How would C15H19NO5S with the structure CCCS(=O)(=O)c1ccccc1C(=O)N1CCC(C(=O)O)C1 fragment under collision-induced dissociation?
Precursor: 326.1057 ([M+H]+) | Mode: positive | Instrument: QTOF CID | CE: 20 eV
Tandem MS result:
168.9962 → 0.378
170.9932 → 0.023
211.0430 → 1.000
213.0395 → 0.078
326.1058 → 0.132
